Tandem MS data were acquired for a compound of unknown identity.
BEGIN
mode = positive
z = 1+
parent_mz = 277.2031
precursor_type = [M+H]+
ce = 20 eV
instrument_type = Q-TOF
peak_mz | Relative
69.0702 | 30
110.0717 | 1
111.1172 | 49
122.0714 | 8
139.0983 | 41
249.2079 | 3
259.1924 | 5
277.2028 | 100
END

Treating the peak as [M+H]+ leaves a neutral of 277.2031 - 1.0073 = 276.1958 Da.
Got 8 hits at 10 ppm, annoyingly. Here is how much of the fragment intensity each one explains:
C15H24N4O +2.9 ppm, 100%
C15H32S2 +4.6 ppm, 58%
C14H28O5 +7.8 ppm, 58%
C8H21FN10 +8.5 ppm, 89%
Discriminating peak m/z 259.1924: C15H24N4O explains as C15H23N4+; C8H21FN10 has no candidate.
Going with C15H24N4O here - most fragments fit it, +2.9 ppm off, RDBE 6.
Product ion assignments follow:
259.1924 C15H23N4+, loss of water (H2O)
139.0983 C6H11N4+, loss of C9H14O
122.0714 C6H8N3+, loss of C9H17NO
111.1172 C8H15+, loss of C7H10N4O
69.0702 C5H9+, loss of C10H16N4O
Interpreted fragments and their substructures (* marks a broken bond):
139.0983 *NCc1nncn1C1CC1
122.0714 *Cc1nncn1C1CC1
111.1172 *C1(CC(C)C)CCC1
69.0702 *CC1(*)CCC1
The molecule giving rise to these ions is CC(C)CC1(C(=O)NCc2nncn2C2CC2)CCC1 (C15H24N4O).
